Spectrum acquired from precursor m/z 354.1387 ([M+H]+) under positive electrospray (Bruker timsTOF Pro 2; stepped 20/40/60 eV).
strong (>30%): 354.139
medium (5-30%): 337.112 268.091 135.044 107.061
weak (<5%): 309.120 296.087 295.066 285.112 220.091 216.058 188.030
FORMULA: C18H19N5OS
GROUPS: thiophene; pyrimidine
SMILES: Cc1nc(O)c2c(n1)CN(c1ncnc3sc4c(c13)CCC(C)C4)C2
